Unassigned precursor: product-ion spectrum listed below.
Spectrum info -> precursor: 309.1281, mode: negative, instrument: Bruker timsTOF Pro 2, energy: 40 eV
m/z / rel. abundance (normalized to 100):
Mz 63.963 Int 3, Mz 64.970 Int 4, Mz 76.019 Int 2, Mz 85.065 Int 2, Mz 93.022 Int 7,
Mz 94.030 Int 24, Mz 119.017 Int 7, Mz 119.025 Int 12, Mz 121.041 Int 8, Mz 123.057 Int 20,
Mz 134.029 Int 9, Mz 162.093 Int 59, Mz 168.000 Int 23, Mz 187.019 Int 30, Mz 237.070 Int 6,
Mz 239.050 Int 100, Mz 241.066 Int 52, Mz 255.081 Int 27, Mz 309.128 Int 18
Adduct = [M-H]-
Formula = C15H22N2O3S
Smiles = CC1(S(=O)(=O)NCc2ccc(OC3CCCC3)nc2)CC1
Name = N-{[6-(cyclopentyloxy)pyridin-3-yl]methyl}-1-methylcyclopropane-1-sulfonamide
